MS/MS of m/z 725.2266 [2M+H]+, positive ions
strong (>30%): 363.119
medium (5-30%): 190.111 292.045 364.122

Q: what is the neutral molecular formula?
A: C18H19FN2O3S
Q: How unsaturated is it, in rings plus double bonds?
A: 10
Q: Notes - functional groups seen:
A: amide, aniline nitrogen, sulfonamide, benzene ring, pyrrolidine, aryl fluoride
Q: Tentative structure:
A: Cc1ccc(F)cc1S(=O)(=O)Nc1ccc(C(=O)N2CCCC2)cc1
Q: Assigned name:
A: 5-fluoro-2-methyl-N-[4-(pyrrolidine-1-carbonyl)phenyl]benzene-1-sulfonamide
Q: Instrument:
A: Bruker timsTOF Pro 2
Q: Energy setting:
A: 20/40/60 eV combined
Q: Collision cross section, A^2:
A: 258.5
